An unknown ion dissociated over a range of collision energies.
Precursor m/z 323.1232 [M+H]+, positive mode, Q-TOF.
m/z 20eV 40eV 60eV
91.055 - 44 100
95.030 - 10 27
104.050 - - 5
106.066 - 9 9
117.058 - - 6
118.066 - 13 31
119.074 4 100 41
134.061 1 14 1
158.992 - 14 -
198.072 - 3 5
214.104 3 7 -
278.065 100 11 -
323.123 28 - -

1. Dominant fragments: 278.065 C14H13FNO2S+, 158.992 C6H4FO2S+, 95.030 C6H4F+
2. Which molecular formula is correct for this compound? C16H19FN2O2S
3. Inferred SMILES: Cc1ccc(CN(C)C)cc1NS(=O)(=O)c1ccccc1F
